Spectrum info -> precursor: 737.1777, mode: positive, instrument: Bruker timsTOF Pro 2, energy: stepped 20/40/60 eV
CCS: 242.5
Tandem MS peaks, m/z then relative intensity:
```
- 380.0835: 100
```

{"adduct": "[2M+Na]+", "neutral_mass": "357.0936", "formula": "C15H14F3N3O4", "precursor_ion": "C30H28F6N6NaO8+"}
